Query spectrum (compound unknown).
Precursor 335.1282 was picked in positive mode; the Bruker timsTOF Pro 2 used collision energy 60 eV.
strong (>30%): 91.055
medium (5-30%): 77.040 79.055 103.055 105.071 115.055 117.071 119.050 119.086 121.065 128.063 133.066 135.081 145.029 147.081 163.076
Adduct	[M+H]+
Diagnostic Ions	91.055 = benzyl/tropylium, 77.040 = phenyl
Formula	C16H19ClN4O2
Groups	aniline nitrogen, benzene ring, pyrimidine, aryl chloride
Smiles	CCOc1cc2c(cc1CNc1ncnc(N)c1Cl)OC(C)C2
Name	5-chloro-N4-[(5-ethoxy-2-methyl-2,3-dihydro-1-benzofuran-6-yl)methyl]pyrimidine-4,6-diamine
